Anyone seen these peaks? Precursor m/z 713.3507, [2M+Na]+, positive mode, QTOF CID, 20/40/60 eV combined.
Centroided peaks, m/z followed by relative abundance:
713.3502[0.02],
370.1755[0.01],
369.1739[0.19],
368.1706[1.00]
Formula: C17H23N5O3
Precursor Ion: C34H46N10NaO6+
